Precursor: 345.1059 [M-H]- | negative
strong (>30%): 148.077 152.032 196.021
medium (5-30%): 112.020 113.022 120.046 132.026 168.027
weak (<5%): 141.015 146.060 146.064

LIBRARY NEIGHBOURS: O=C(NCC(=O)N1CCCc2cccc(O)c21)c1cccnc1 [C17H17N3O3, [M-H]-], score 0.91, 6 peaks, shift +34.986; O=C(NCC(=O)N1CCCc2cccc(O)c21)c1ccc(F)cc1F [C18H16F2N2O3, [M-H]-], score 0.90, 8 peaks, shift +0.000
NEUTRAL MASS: 346.1129
FORMULA: C18H16F2N2O3
FRAGMENTS: 196.021 C9H4F2NO2-, 168.027 C8H4F2NO-, 152.032 C8H4F2N-, 148.077 C9H10NO-, 132.026 C8H3FN-, 113.022 C6H3F2-
SMILES: c12c(O)cccc1CCCN2C(=O)CNC(=O)c1ccc(F)c(F)c1
INSTRUMENT: Bruker timsTOF Pro 2
COLLISION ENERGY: 40 eV
CCS: 178.3
